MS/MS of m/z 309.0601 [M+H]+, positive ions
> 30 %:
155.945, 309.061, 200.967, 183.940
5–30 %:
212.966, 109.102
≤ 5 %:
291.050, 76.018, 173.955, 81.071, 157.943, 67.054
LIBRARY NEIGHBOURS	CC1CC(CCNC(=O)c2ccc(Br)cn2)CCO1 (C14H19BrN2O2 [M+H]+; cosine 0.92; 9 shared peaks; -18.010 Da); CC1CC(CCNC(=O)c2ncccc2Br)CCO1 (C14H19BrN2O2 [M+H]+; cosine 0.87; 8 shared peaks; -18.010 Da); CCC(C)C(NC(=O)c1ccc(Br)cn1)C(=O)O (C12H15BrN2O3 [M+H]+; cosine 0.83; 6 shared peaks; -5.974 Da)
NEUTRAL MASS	308.0524
FORMULA	C14H17BrN2O
PRECURSOR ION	C14H18BrN2O+
FRAGMENTS	291.050 C14H16BrN2+, 212.966 C7H6BrN2O+, 200.967 C6H6BrN2O+, 183.940 C6H3BrNO+, 155.945 C5H3BrN+, 109.102 C8H13+, 76.018 C5H2N+
GROUPS	amide, pyridine, pyrrolidine, aryl bromide
SMILES	O=C(c1ncccc1Br)N1CCCC12CCCC2
INSTRUMENT	Bruker timsTOF Pro 2
COLLISION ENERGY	20/40/60 eV combined
CCS	156.9
